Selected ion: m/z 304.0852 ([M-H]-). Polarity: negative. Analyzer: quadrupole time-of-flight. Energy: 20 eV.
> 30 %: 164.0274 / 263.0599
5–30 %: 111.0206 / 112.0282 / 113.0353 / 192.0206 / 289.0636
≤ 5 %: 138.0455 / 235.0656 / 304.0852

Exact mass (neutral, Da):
305.0931
What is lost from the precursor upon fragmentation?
CH3 (a methyl radical) to 289.0636, C2H3N (acetonitrile) to 263.0599
Empirical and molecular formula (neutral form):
C15H16ClN3O2
Can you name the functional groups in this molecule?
urea; benzene ring; aryl chloride
2D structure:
Cc1noc(C)c1NC(=O)NC1CCc2c(Cl)cccc21
Title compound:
1-(4-chloro-2,3-dihydro-1H-inden-1-yl)-3-(3,5-dimethyl-1,2-oxazol-4-yl)urea
